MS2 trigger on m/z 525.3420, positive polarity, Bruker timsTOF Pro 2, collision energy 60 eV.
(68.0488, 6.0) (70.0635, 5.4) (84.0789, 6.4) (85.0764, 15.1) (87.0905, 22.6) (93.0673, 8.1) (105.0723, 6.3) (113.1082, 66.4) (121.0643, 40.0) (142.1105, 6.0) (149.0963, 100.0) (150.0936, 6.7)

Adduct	[2M+H]+
Formula	C15H22N2O2
Fragments	150.0936 C9H12NO+, 149.0963 C10H13O+, 142.1105 C7H14N2O+, 121.0643 C8H9O+, 113.1082 C6H13N2+, 87.0905 C4H11N2+, 85.0764 C4H9N2+, 68.0488 C4H6N+
Rdbe	6
Groups	amide; secondary amine; benzene ring; piperazine
Smiles	CCc1ccccc1OC(C)C(=O)N1CCNCC1
